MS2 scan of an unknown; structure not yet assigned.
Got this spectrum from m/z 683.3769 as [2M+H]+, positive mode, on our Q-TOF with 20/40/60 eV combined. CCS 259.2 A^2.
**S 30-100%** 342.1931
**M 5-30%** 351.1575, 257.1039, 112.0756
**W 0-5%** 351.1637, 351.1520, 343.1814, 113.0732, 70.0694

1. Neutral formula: C18H23N5O2
2. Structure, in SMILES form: O=C(N1CCCCC1)N1CCN(c2cc(=O)n3ccccc3n2)CC1
